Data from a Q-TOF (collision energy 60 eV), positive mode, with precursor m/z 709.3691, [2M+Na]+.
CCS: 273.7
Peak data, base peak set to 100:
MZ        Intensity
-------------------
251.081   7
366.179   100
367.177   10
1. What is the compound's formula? C19H25N3O3
2. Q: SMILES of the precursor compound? COC1CCN(C(=O)c2nn(-c3ccc(C(C)C)cc3)cc2O)CC1
